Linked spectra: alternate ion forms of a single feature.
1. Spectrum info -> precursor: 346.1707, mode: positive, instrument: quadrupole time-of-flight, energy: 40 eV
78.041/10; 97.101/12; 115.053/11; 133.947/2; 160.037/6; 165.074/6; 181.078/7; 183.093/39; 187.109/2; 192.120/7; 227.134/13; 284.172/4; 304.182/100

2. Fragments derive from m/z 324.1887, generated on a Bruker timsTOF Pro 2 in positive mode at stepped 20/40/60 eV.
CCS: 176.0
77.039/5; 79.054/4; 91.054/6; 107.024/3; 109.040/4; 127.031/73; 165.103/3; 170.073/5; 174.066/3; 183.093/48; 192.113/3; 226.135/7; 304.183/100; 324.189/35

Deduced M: 323.1815 from 346.1707 as [M+Na]+; 323.1814 from 324.1887 as [M+H]+.
formula: C17H23F2N3O
fragments: from the [M+Na]+ precursor, 304.182 C17H23FN3O+, 284.172 C15H23N3NaO+, 183.093 C9H12FN2O+, 181.078 C9H10FN2O+, 97.101 C7H13+
smiles: C1=CCC2CN(C(=O)c3nn(CC(C)C)cc3C(F)F)CC2C1
